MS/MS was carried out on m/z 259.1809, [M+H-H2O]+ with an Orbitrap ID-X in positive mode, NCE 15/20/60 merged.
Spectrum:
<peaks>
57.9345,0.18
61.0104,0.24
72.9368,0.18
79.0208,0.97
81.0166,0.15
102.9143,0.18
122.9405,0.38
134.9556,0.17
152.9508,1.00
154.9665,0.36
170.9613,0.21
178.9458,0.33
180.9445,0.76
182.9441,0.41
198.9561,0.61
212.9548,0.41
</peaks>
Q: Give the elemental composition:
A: C16H24N2O2
Q: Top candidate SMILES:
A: CC(C)(C)c1ccc(C(=O)N2CCNCC(O)C2)cc1
